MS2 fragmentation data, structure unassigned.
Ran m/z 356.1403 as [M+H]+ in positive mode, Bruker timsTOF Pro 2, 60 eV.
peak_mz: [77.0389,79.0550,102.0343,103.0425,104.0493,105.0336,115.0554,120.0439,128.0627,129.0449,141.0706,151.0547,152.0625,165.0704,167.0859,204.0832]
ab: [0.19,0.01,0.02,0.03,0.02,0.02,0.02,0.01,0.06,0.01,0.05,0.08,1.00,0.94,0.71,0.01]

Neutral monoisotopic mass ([M+H]+): 356.1403 - 1.0073 = 355.1330 Da
Of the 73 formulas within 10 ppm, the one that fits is C22H17N3O2 (+2.7 ppm, RDBE 16).
Working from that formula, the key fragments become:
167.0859 C13H11+, loss of C9H7N3O2
165.0704 C13H9+, loss of C9H9N3O2
103.0425 C7H5N+, loss of C15H13N2O2
77.0389 C6H5+, loss of C16H13N3O2; phenyl
Cleaved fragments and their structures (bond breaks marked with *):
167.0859 *C(c1ccccc1)c1ccccc1
165.0704 *C(c1ccccc1)c1ccccc1
Formula C22H17N3O2 - structure O=C(Nc1nonc1-c1ccccc1)C(c1ccccc1)c1ccccc1.
